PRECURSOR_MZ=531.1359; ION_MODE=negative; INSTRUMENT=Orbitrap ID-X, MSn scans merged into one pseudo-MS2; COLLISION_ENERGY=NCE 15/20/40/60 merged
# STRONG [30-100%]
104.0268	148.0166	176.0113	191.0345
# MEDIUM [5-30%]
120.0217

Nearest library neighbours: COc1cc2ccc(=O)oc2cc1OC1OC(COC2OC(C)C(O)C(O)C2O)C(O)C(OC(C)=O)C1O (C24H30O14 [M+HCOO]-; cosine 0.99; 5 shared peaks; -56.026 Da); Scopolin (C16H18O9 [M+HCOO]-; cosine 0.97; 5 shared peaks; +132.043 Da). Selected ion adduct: [M+HCOO]-. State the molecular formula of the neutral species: C21H26O13. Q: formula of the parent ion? C22H27O15-. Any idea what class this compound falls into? Coumarins and derivatives. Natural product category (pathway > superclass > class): Shikimates and Phenylpropanoids; Coumarins. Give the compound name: Fabiatrin. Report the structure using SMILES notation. COc1cc2ccc(=O)oc2cc1OC1OC(COC2OCC(O)C(O)C2O)C(O)C(O)C1O. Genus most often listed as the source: Atractylodes.
